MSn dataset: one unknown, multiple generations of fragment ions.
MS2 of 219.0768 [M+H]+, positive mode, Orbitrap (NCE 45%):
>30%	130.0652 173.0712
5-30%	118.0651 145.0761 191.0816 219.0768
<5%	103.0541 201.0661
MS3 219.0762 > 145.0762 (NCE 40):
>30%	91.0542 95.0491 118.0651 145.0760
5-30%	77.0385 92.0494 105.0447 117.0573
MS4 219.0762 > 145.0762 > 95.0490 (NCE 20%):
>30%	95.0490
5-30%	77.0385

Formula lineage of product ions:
C11H11N2O3+ -(C2H2O3)-> C9H9N2+
Question: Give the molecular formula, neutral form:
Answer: C11H10N2O3
Question: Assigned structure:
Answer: c1(=O)[nH]cc(C)n1-c1cccc(C(=O)O)c1
